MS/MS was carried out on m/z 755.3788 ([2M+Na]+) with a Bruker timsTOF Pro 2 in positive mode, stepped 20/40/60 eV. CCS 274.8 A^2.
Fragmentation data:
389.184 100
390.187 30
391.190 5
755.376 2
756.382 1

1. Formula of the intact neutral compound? C22H26N2O3
2. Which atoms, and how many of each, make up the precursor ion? C44H52N4NaO6+
3. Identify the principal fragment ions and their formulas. 389.184 C22H26N2NaO3+
